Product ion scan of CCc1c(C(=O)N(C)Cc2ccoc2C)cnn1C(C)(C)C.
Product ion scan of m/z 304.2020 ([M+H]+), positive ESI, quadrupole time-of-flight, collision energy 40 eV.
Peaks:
154.098 | 19 [C7H12N3O+]; 123.056 | 100 [C6H7N2O+]; 97.076 | 5 [C5H9N2+]; 95.050 | 77 [C6H7O+]
